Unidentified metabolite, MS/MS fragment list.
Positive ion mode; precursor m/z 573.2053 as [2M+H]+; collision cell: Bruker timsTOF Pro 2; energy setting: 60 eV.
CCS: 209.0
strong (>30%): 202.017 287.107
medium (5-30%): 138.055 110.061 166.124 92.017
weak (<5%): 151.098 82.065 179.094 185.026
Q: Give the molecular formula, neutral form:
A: C12H18N2O4S
Q: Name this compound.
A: 5-(dimethylsulfamoyl)-N-methyl-N-(2-methylprop-2-en-1-yl)furan-2-carboxamide
Q: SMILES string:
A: O=S(=O)(c1ccc(C(=O)N(C)CC(=C)C)o1)N(C)C
